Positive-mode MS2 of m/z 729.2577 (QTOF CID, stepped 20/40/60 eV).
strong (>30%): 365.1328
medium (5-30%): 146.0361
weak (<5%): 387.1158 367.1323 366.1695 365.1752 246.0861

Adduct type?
[2M+H]+
Neutral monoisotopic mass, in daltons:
364.1259
Top-ranked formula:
C16H15F3N6O
